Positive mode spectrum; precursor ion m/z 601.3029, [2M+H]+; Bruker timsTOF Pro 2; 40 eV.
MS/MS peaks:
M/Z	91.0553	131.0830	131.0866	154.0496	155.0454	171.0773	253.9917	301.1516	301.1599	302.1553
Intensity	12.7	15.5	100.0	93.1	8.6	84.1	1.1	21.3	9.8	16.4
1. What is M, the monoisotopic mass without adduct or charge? 300.1474
2. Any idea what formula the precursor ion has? C34H41N4O6+
3. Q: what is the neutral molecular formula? C17H20N2O3
4. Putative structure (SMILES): O=C(CCN1C(=O)CCC1=O)NC1(c2ccccc2)CCC1
